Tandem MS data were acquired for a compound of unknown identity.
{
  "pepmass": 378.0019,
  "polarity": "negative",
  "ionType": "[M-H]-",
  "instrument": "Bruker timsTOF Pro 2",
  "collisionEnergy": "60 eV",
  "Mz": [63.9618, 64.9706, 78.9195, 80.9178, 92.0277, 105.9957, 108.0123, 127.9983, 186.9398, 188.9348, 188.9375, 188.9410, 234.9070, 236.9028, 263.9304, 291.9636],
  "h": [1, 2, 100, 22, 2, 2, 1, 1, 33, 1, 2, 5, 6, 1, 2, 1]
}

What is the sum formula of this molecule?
C13H18BrNO5S
Which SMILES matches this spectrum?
CCN(CC(C)C(=O)O)S(=O)(=O)c1ccc(Br)c(OC)c1
Annotated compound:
3-(N-ethyl-4-bromo-3-methoxybenzenesulfonamido)-2-methylpropanoic acid
